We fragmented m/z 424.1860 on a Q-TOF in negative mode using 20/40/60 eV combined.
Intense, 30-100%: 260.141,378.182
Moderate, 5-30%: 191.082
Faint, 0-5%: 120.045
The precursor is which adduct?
[M+HCOO]-
Formulas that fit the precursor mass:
C11H27F2N5O7 (-0.2 ppm), C22H25N3O3 (-4.7 ppm), C14H27ClFN7O2 (-5.5 ppm); 59 CHNOPSFCl formulas within 10 ppm
Give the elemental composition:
C22H25N3O3
Ion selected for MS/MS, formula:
C23H26N3O5-
Sum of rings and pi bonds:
12
In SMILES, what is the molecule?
c1ccccc1CC(=O)N1CCCC(C(=O)NCc2ccc(C(N)=O)cc2)C1
